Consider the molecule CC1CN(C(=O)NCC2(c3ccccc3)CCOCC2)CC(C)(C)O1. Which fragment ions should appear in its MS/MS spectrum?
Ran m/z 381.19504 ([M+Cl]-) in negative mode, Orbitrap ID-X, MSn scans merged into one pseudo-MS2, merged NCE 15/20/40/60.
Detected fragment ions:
DOMINANT | 44.99770 / 61.98781 / 100.04034 [C4H6NO2-] / 170.08171
INTERMEDIATE | 72.04545 [C3H6NO-]
